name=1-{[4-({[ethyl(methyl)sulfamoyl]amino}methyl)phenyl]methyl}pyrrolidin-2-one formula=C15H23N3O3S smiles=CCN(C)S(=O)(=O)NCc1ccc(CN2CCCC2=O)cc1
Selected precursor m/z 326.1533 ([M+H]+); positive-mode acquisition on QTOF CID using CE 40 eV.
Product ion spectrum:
mass_to_charge <- c(91.055, 103.055, 105.071, 118.066, 119.050, 120.082, 132.082, 145.102, 146.097, 160.113, 170.097, 188.108)
rel <- c(296, 50, 139, 223, 36, 60, 96, 47, 35, 125, 41, 999)
Collision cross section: 166.4
